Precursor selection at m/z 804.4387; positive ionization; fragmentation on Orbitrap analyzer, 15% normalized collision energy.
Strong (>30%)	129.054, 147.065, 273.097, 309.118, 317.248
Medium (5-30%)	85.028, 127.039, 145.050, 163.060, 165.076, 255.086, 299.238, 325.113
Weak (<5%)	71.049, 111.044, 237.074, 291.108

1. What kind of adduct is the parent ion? [M+NH4]+
2. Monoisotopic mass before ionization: 786.4038
3. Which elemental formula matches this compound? C39H62O16
4. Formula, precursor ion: C39H66NO16+
5. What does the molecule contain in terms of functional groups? ketone; alcohol; glycoside; steroid-type tetracycle
6. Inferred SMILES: CC(=O)C1=CCC2C3CCC4CC(OC5OC(CO)C(OC6OC(C)C(O)C(O)C6O)C(O)C5OC5OC(CO)C(O)C(O)C5O)CCC4(C)C3CCC12C
